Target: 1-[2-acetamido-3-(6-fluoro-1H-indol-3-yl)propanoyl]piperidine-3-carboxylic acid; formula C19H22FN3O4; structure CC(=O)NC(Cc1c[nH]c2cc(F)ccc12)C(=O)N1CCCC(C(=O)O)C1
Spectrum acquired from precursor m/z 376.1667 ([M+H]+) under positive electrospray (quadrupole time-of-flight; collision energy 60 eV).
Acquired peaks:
LOW ABUNDANCE, 0-5% at m/z 101.0603 / 123.0610 / 134.0403 / 140.0504 / 157.0766 / 201.0822.
LESS ABUNDANT, 5-30% at m/z 130.0872 / 133.0455 / 135.0486 / 136.0561 / 176.0753 / 187.0671.
ABUNDANT, 30-100% at m/z 84.0821 / 112.0765 / 148.0565 / 150.0720 / 160.0567 / 177.0833 / 188.0516.
CCS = 184.1
